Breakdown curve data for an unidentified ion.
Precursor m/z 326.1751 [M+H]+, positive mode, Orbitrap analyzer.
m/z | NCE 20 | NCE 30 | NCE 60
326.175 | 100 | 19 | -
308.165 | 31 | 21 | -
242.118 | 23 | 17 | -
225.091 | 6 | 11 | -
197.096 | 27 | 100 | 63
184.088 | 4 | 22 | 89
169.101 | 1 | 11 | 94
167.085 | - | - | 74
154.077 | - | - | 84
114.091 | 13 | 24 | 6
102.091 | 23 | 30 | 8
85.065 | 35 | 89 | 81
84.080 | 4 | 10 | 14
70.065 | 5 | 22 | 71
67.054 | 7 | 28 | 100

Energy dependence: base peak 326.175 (C20H24NO3+) at low CE -> 67.054 (C5H7+) at high CE.
Key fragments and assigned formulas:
308.165 C20H22NO2+, 242.118 C15H16NO2+, 225.091 C15H13O2+, 197.096 C14H13O+, 184.088 C13H12O+, 169.101 C13H13+, 167.085 C13H11+, 154.077 C12H10+
MolecularFormula:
C20H23NO3
SMILES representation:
Cc1ccc(-c2ccc(OCC(=O)NCC3CCCO3)cc2)cc1
